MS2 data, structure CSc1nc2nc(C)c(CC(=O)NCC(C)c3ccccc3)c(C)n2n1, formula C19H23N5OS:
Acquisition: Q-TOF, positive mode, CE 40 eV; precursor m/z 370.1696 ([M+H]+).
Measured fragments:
370.1701	100
324.1832	13
250.0765	26
235.0656	41
207.0707	75
206.1040	5
204.0892	10
189.0783	10
162.0902	24
161.0829	45
118.0782	5
91.0550	9
Ion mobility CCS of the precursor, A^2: 191.2
